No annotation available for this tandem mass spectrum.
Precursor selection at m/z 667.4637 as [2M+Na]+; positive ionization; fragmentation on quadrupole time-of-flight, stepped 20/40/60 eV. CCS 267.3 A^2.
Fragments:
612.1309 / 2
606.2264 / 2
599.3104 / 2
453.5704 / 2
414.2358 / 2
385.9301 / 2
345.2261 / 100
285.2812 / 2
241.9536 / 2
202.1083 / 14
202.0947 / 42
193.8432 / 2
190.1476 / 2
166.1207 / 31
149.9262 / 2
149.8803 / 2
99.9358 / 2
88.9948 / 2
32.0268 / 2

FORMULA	C17H30N4O2
GROUPS	alcohol; urea; imidazole
SMILES	CC(C)Cn1ccnc1CNC(=O)N(C)CC1CCCCC1O
